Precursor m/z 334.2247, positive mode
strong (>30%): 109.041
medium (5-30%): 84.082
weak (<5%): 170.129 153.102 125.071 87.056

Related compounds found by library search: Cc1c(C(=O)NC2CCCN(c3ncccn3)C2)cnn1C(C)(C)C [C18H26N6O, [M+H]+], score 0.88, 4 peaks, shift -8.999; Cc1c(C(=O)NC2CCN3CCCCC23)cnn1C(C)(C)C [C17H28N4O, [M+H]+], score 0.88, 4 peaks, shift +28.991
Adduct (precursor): [M+H]+
Assigned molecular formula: C17H27N5O2
Determine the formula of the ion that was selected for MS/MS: C17H28N5O2+
Which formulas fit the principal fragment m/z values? 125.071 C6H9N2O+; 109.041 C5H5N2O+; 84.082 C5H10N+
Which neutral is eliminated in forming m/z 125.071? C11H19N3O
List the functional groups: amide; urea; piperidine; pyrazole
Q: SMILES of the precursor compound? Cc1cc(C(=O)N2CCC(N3CCNC3=O)CC2)nn1C(C)(C)C
Putative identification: 1-[1-(1-tert-butyl-5-methyl-1H-pyrazole-3-carbonyl)piperidin-4-yl]imidazolidin-2-one
Instrument: Bruker timsTOF Pro 2
CE: 60 eV
CCS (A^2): 180.6
